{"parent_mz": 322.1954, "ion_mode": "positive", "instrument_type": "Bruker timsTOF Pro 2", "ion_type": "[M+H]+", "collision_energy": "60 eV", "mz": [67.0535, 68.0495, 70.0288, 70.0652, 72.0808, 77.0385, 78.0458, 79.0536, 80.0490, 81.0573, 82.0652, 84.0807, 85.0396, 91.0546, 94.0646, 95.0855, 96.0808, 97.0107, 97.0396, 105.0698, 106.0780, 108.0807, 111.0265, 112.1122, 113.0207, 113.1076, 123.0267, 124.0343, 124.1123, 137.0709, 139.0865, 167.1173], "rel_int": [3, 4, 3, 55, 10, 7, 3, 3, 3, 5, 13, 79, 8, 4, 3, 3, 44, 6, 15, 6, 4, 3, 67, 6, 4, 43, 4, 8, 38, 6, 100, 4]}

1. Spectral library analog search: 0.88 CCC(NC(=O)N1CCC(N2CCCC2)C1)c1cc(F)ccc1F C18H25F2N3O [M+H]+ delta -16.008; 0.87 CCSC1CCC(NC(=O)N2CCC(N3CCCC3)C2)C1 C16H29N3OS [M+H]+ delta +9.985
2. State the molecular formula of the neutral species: C17H27N3OS
3. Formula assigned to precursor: C17H28N3OS+
4. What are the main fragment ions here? 139.0865 C7H11N2O+; 111.0265 C6H7S+; 96.0808 C6H10N+; 84.0807 C5H10N+; 70.0652 C4H8N+
5. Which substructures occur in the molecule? tertiary amine, urea, pyrrolidine, thiophene
6. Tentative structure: Cc1ccc(CC(C)NC(=O)N2CCC(N3CCCC3)C2)s1
